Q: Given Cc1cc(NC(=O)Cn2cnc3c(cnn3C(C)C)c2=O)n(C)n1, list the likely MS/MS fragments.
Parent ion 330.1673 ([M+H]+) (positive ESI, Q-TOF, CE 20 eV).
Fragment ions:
peaks = [
    (112.088, 100, "C5H10N3+"),
    (191.093, 15, "C9H11N4O+"),
    (219.088, 76, "C10H11N4O2+"),
    (330.168, 70, "C15H20N7O2+")
]
